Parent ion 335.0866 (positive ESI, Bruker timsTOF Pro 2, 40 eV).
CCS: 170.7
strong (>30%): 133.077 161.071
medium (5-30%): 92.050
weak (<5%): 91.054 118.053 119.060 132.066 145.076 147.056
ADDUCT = [M+H]+
FORMULA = C16H15FN2O3S
GROUPS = lactam, aniline nitrogen, sulfonamide, benzene ring, aryl fluoride
SMILES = Cc1cc(S(=O)(=O)N2CC(=O)N(C)c3ccccc32)ccc1F
NAME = 4-(4-fluoro-3-methylbenzenesulfonyl)-1-methyl-1,2,3,4-tetrahydroquinoxalin-2-one
